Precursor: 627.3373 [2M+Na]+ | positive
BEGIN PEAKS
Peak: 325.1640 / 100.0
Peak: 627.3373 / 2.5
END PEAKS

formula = C16H22N4O2
instrument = Bruker timsTOF Pro 2
collision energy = 20/40/60 eV combined
ccs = 268.9
